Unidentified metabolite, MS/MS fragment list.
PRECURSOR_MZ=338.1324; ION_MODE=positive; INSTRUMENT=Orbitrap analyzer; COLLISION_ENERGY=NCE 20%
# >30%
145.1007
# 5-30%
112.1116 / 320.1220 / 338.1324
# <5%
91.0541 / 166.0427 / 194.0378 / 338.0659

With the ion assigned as [M+H]+, the free molecule has mass 338.1324 - 1.0073 = 337.1251.
Of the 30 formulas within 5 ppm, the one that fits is C19H19N3OS (+0.7 ppm, RDBE 12).
Identify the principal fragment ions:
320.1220 C19H18N3S+, loss of water (H2O)
145.1007 C11H13+, loss of C8H7N3OS
Cleavage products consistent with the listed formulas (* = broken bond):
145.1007 *C1(c2ccccc2)CCCC1
So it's Cc1ccc2nsnc2c1NC(=O)C1(c2ccccc2)CCCC1, which fits C19H19N3OS.
